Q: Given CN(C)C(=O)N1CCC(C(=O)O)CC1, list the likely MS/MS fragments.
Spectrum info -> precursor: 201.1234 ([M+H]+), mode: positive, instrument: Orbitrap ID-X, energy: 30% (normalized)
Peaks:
# >30%
72.044
# 5-30%
84.081; 110.060; 112.076; 128.070; 156.065
# <5%
46.065; 67.054
